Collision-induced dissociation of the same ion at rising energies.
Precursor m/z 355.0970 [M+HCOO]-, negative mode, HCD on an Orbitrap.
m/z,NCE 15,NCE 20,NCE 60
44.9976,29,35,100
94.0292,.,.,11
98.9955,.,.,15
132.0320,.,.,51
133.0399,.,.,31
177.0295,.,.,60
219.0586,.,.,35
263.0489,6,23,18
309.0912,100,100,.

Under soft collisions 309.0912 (C14H17N2O4S-) leads; under hard collisions 44.9976 (CHO2-) leads.
Fragments	309.0912 C14H17N2O4S-, 263.0489 C12H11N2O3S-, 94.0292 C5H4NO-, 44.9976 CHO2-
Formula	C14H18N2O4S
Smiles	CCOC(=O)CNC(=O)c1ccnc(OC2CCSC2)c1
